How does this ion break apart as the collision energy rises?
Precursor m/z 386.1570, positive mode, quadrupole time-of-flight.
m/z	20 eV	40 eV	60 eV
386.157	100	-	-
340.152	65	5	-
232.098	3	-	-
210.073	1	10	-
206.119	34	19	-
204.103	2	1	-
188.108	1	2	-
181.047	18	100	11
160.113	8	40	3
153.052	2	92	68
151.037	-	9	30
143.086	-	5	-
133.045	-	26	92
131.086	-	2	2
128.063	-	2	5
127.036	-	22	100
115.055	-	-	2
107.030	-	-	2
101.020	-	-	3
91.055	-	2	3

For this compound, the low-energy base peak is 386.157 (C22H22F2NO3+) and the high-energy base peak is 127.036 (C7H5F2+).
1. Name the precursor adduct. [M+H]+
2. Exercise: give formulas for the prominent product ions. 340.152 C21H20F2NO+, 210.073 C11H10F2NO+, 181.047 C10H7F2O+, 153.052 C9H7F2+, 151.037 C9H5F2+, 127.036 C7H5F2+
3. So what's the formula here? C22H21F2NO3
4. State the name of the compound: 1-[2-(2,5-difluorophenyl)cyclopropanecarbonyl]-4-phenylpiperidine-4-carboxylic acid
5. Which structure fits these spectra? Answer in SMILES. O=C(C1CC1c1cc(F)ccc1F)N1CCC(C(=O)O)(c2ccccc2)CC1
